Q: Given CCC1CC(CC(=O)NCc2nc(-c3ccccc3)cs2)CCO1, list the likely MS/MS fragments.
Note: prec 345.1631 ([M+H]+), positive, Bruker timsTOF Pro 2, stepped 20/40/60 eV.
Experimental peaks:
major (over 30%): 134.019 174.038 [C10H8NS+] 191.065 [C10H11N2S+] 345.163 [C19H25N2O2S+] | moderate (5 to 30%): 67.054 [C5H7+] 81.070 [C6H9+] 93.070 [C7H9+] 95.086 [C7H11+] 109.102 [C8H13+] 111.081 [C7H11O+] 155.107 [C9H15O2+] 176.035 206.076 327.153 [C19H23N2OS+] | minor (up to 5%): 105.070 [C8H9+] 207.078
